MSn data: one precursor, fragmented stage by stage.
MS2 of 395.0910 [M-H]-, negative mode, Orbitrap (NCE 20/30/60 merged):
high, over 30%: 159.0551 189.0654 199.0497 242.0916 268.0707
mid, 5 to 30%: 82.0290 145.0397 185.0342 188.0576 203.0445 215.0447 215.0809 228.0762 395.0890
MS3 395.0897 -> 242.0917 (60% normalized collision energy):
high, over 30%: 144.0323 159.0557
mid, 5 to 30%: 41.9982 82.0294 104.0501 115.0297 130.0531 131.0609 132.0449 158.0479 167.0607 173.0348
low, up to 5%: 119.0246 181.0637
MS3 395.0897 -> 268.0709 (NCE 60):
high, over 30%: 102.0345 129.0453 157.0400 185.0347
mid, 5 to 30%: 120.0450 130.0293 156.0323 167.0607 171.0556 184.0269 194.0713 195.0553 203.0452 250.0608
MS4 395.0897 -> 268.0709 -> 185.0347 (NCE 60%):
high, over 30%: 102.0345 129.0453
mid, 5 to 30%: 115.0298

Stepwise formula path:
C20H16ClN4O3- -(C7H4ClNO)-> C13H12N3O2-
C20H16ClN4O3- -(C6H6ClN)-> C14H10N3O3- -(C4H5NO)-> C10H5N2O2-
Which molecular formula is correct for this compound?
C20H17ClN4O3
Inferred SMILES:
O=C(Cn1c(=O)cnc2cc(C(=O)NC3CC3)ccc21)Nc1ccc(Cl)cc1
